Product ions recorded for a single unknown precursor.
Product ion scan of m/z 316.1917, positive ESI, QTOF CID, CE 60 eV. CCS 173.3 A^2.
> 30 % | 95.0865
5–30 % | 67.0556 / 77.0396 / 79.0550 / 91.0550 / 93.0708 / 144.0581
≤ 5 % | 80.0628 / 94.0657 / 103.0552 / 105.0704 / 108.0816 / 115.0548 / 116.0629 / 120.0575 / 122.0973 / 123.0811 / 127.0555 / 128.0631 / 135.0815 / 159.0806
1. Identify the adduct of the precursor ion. [M+H]+
2. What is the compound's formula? C19H25NO3
3. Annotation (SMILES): COc1cccc(C2CC(O)CN2C(=O)C(C)=C2CCCC2)c1
